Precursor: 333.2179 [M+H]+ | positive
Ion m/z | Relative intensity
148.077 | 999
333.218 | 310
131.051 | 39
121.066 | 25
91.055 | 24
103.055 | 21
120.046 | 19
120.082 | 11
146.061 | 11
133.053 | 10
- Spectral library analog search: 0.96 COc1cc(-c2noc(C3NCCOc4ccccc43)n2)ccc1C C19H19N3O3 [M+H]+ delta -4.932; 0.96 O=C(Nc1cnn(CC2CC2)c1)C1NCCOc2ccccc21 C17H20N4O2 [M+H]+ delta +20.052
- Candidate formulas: C19H28N2O3 (+1.9 ppm), C19H28F4 (-6.3 ppm), C12H25FN8O2 (+6.5 ppm), C14H26F2N6O (-9.0 ppm), C16H29F5O (-9.7 ppm); 19 CHNOPSFCl formulas within 10 ppm
- Determine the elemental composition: C19H28N2O3
- Which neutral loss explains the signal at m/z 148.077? C10H19NO2
- Structure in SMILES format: CC(C)(CNC(=O)C1NCCOc2ccccc21)C1CCOCC1
- Instrument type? Bruker timsTOF Pro 2
- Which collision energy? 20/40/60 eV combined
- Collision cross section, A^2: 181.4
